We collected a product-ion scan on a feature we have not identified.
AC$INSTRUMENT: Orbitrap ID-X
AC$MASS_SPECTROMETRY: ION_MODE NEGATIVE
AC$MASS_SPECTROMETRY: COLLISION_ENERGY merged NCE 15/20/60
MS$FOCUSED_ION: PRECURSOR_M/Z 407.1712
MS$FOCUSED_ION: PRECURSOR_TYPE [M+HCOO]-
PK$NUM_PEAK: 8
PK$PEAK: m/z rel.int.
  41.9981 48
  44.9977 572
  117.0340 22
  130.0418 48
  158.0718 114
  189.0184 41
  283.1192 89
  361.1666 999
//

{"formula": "C21H22N4O2", "smiles": "Cn1cc(C(=O)NCC2(C(O)c3ccccc3)CC2)c(-c2cccnc2)n1"}
